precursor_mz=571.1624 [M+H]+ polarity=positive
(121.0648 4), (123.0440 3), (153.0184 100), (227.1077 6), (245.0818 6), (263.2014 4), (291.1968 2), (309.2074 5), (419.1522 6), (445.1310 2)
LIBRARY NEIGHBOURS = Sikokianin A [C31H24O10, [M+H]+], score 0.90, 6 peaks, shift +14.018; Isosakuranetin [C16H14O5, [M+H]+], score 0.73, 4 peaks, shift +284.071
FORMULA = C32H26O10
FRAGMENTS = 419.1522 C25H23O6+; 245.0818 C14H13O4+; 227.1077 C15H15O2+; 153.0184 C7H5O4+; 123.0440 C7H7O2+; 121.0648 C8H9O+
GROUPS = ketone; phenol; methoxy; benzene ring
SMILES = COc1ccc(C2Oc3cc(O)cc(O)c3C(=O)C2C2C(=O)c3c(O)cc(O)cc3OC2c2ccc(OC)cc2)cc1
NAME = (-)-CHAMAEJASMENIN B
MAIN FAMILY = Thymelaeaceae
INSTRUMENT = Orbitrap ID-X
COLLISION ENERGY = NCE 15/20/60 merged
